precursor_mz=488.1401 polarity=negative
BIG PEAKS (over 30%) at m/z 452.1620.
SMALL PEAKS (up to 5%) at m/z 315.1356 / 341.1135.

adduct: [M+Cl]-
neutral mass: 453.1713
formula: C25H20FN7O
fragments: 452.1620 C25H19FN7O-; 315.1356 C18H15N6-
neutral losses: ClH (hydrogen chloride) to 452.1620
rdbe: 19
smiles: Cn1cc(-c2ccc3c(Nc4cccc(NC(=O)Nc5cccc(F)c5)c4)ncnc3c2)cn1
name: SP-96
instrument: Orbitrap ID-X
collision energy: NCE 15
